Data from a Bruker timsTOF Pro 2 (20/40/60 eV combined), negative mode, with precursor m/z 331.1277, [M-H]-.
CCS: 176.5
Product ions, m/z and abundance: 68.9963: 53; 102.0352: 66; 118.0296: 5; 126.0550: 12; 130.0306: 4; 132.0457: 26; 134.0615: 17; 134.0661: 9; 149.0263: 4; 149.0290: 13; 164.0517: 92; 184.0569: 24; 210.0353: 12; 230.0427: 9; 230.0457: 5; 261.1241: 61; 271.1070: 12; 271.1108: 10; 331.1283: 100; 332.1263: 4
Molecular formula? C15H19F3N2O3. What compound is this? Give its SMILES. COc1ccc(C(NC(=O)NCC2CCCO2)C(F)(F)F)cc1. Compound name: 3-[(oxolan-2-yl)methyl]-1-[2,2,2-trifluoro-1-(4-methoxyphenyl)ethyl]urea.
